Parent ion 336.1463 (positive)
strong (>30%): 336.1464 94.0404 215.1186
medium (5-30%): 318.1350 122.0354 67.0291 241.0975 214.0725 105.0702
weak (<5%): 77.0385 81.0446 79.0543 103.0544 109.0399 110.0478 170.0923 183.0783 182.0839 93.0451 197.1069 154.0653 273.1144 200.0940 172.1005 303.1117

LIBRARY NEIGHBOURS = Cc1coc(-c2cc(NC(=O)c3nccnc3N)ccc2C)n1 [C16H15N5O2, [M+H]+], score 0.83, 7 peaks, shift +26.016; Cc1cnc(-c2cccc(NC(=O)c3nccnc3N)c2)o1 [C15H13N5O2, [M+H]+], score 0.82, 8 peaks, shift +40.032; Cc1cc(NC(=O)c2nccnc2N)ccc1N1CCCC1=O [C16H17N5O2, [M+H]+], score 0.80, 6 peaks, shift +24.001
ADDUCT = [M+H]+
CANDIDATE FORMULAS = C15H18FN5O3 (-1.0 ppm), C18H17N5O2 (+2.4 ppm), C12H24F3NO4S (+3.6 ppm), C13H17F4N5O (+6.3 ppm), C17H21NO6 (+6.4 ppm); 49 CHNOPSFCl formulas within 10 ppm
FORMULA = C18H17N5O2
SMILES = Cc1cccc(Oc2ncccc2NC(=O)c2nccnc2N)c1C
INSTRUMENT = Bruker timsTOF Pro 2
COLLISION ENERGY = 20/40/60 eV combined
CCS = 182.0
